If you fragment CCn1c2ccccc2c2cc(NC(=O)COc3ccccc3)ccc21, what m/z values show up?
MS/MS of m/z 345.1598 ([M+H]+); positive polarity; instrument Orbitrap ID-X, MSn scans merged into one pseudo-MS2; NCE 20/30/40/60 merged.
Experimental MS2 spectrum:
strong (>30%): 223.1231 222.0788 195.0916 210.1151 194.0838 193.0760 345.1592 251.1178 252.1256 167.0729
medium (5-30%): 208.1121 139.0542
